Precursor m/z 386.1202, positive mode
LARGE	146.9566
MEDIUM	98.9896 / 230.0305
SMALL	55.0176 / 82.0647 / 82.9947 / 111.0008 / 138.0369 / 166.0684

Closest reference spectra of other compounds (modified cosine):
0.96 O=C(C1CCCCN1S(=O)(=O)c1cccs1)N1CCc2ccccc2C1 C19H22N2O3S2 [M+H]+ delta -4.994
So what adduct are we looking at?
[M+H]+
Provide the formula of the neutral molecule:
C16H23N3O4S2
Exercise: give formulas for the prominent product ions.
230.0305 C9H12NO2S2+; 146.9566 C4H3O2S2+
Which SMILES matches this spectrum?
CC1(C)C(=O)NCCN1C(=O)C1CCCCN1S(=O)(=O)c1cccs1
Instrument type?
Orbitrap ID-X
Which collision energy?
60% (normalized)
